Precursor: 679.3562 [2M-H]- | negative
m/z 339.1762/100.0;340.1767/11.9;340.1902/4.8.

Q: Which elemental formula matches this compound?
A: C17H28N2O3S
Q: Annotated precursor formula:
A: C34H55N4O6S2-
Q: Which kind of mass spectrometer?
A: Bruker timsTOF Pro 2
Q: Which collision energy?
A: 20 eV
Q: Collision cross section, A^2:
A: 253.0
